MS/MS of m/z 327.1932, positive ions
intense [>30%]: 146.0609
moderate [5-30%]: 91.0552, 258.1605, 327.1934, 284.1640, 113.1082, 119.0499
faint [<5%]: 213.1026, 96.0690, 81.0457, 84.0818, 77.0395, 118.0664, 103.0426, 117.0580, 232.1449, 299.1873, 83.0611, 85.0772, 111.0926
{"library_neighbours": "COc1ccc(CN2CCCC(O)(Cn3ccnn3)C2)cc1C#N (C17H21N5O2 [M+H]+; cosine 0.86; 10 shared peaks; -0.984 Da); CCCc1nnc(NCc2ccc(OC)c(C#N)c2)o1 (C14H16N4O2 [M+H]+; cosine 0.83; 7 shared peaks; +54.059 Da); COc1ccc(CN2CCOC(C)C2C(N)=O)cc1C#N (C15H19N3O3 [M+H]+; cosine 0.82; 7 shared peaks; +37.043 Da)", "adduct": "[M+H]+", "candidate_formulas": "C17H22N6O (+1.3 ppm), C15H32FO2PS (+4.5 ppm), C16H26N2O5 (+5.4 ppm), C14H26N6OS (-9.1 ppm); 33 CHNOPSFCl formulas within 10 ppm", "formula": "C17H22N6O", "smiles": "COc1ccc(CN2CC(N(C)C)C(n3ccnn3)C2)cc1C#N", "instrument": "Bruker timsTOF Pro 2", "collision_energy": "stepped 20/40/60 eV", "ccs": "184.3"}
